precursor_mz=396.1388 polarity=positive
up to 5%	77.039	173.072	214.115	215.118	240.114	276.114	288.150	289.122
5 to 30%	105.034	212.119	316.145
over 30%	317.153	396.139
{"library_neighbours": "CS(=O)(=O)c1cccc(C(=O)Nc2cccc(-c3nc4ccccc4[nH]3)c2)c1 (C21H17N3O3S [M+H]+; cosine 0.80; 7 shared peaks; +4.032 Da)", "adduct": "[M+H]+", "formula": "C21H21N3O3S", "fragments": "317.153 C20H19N3O+; 212.119 C13H14N3+; 105.034 C7H5O+", "rdbe": "13", "smiles": "CS(=O)(=O)c1ccc(C(=O)Nc2ccc(-c3cn4c(n3)CCCC4)cc2)cc1", "instrument": "Bruker timsTOF Pro 2", "collision_energy": "stepped 20/40/60 eV", "ccs": "197.9"}
